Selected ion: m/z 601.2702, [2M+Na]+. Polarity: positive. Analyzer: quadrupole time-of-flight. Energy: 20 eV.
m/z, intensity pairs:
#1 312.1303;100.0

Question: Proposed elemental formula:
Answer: C13H18F3N3O
